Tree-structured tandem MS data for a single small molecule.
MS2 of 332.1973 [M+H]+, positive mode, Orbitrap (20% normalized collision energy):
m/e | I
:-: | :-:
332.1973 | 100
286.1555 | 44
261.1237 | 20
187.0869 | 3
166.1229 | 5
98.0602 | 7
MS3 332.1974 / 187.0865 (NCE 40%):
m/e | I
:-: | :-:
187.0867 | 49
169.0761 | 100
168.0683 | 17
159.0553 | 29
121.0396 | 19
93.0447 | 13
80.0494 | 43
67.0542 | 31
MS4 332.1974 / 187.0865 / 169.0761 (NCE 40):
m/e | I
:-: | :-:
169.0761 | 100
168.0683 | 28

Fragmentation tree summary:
C18H26N3O3+, minus C7H15NO2 gives C11H11N2O+, minus H2O gives C11H9N2+
What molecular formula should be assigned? C18H25N3O3
Identify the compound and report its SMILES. CCOC(=O)c1cccnc1N1CCC(C(=O)N2CCCC2)CC1
